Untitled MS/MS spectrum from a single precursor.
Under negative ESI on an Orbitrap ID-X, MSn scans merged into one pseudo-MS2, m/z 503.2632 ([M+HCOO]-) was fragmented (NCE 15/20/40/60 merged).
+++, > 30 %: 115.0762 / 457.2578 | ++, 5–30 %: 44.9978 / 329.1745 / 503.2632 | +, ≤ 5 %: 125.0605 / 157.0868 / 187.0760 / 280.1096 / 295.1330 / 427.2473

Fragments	457.2578 C27H37O6-; 427.2473 C26H35O5-; 329.1745 C20H25O4-; 115.0762 C6H11O2-; 44.9978 CHO2-
Formula	C27H38O6
Rdbe	9
Class	Pregnane steroids
Groups	ester; ketone; alcohol; steroid-type tetracycle
Name	prednisolone tebutate
Smiles	CC(C)(C)CC(=O)OCC(=O)C1(O)CCC2C3CCC4=CC(=O)C=CC4(C)C3C(O)CC21C
